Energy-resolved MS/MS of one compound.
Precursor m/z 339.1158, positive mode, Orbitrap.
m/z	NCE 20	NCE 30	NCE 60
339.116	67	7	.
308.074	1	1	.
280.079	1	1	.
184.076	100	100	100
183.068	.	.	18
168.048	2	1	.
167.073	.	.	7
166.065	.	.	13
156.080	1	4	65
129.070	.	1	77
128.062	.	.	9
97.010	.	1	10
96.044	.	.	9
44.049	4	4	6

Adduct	[M+H]+
Fragments	184.076 C12H10NO+; 183.068 C12H9NO+; 166.065 C12H8N+; 156.080 C11H10N+; 97.010 C5H5S+
Formula	C19H18N2O2S
Smiles	CN(Cc1cccnc1Oc1ccccc1)C(=O)Cc1cccs1
Name	N-METHYL-N-[(2-PHENOXYPYRIDIN-3-YL)METHYL]-2-(THIOPHEN-2-YL)ACETAMIDE
